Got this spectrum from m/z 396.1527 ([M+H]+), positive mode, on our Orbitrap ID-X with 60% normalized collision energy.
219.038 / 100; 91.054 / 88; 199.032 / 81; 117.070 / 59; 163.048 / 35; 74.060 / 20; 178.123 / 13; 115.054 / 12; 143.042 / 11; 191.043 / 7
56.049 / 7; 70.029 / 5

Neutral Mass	395.1457
Formula	C19H20F3N3O3
Fragments	219.038 C8H6F3N2O2+; 199.032 C8H5F2N2O2+; 178.123 C11H16NO+; 163.048 C6H6F3N2+; 117.070 C9H9+; 115.054 C9H7+; 91.054 C7H7+; 74.060 C3H8NO+
Groups	urea, benzene ring, pyridine, morpholine, trifluoromethyl
Smiles	O=C(Nc1cccn(CC(F)(F)F)c1=O)N1CCOC(Cc2ccccc2)C1
